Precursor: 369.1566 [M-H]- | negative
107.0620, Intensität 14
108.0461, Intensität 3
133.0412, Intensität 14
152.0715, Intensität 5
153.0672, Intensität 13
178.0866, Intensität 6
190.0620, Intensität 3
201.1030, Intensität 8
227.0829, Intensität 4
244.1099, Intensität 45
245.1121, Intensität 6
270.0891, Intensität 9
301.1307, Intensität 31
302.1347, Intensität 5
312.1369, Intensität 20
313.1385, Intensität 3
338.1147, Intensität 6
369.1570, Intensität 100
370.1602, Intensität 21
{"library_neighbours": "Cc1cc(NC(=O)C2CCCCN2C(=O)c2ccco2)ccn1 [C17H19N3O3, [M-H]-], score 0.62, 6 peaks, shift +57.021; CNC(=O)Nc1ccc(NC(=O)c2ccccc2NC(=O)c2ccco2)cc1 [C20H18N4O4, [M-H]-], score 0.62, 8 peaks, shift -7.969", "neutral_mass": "370.1641", "formula": "C19H22N4O4", "fragments": "312.1369 C17H18N3O3-; 301.1307 C15H17N4O3-; 270.0891 C14H12N3O3-; 244.1099 C13H14N3O2-; 201.1030 C12H13N2O-; 153.0672 C7H9N2O2-; 133.0412 C7H5N2O-; 107.0620 C6H7N2-", "smiles": "CNC(=O)Nc1cccc(NC(=O)C2CCCCN2C(=O)c2ccco2)c1", "instrument": "Bruker timsTOF Pro 2", "collision_energy": "stepped 20/40/60 eV", "ccs": "193.0"}
